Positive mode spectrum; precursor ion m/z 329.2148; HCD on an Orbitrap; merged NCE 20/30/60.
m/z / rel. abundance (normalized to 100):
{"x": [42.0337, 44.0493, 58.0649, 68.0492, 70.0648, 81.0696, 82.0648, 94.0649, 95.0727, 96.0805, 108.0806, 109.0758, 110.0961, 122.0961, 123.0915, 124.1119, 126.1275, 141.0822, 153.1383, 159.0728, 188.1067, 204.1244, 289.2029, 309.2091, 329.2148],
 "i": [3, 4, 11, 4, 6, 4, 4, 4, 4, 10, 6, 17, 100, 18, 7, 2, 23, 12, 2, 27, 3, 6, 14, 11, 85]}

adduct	[M+H]+
fragments	159.0728 C7H9F2N2+, 126.1275 C8H16N+, 122.0961 C8H12N+, 110.0961 C7H12N+, 109.0758 C6H9N2+
formula	C16H26F2N4O
smiles	Cc1nn(C(F)F)c(C)c1CC(=O)NCCC1CCN(C)CC1
